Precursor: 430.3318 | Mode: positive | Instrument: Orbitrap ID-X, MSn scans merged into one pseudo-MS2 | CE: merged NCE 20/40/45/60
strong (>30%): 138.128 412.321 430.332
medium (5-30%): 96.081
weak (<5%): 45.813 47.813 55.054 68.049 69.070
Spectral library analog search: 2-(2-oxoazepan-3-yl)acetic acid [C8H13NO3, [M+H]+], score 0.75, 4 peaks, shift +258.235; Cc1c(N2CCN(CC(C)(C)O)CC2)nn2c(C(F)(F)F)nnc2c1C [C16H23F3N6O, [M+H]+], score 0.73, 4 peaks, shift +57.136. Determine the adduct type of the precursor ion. [M+H]+. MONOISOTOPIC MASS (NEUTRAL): 429.3243. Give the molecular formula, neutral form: C27H43NO3. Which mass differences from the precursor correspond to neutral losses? H2O (water) to 412.321. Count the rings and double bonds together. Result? 7. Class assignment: Lipids and lipid-like molecules > Steroids and steroid derivatives > Steroidal alkaloids. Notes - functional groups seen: ketone; alcohol; tertiary amine; piperidine. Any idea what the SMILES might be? C12CC(=O)C3CC(O)CCC3(C)C1CC1C2CCC2C1CN1CC(C)CCC1C2(C)O. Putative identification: Yubeinine. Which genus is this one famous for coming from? Fritillaria.
